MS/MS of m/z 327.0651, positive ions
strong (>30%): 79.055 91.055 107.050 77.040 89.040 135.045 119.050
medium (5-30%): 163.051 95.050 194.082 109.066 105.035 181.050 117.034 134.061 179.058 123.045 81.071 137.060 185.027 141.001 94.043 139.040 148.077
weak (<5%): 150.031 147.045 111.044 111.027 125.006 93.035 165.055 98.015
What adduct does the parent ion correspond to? [M+H]+
Formula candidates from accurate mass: C13H20ClFO2S2 (+0.3 ppm), C13H14N2O6S (+1.7 ppm), C14H16ClN2O3P (-2.7 ppm), C10H19Cl2F3N2S (-6.1 ppm), C19H15FS2 (-6.4 ppm); 103 CHNOPSFCl formulas within 10 ppm
Formula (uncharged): C13H14N2O6S
SMILES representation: COc1ccc(CC(=O)O)cc1S(=O)(=O)Nc1cnoc1C
State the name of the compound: 2-{4-methoxy-3-[(5-methyl-1,2-oxazol-4-yl)sulfamoyl]phenyl}acetic acid
MS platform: Bruker timsTOF Pro 2
CE: 40 eV
Collision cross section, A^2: 164.2
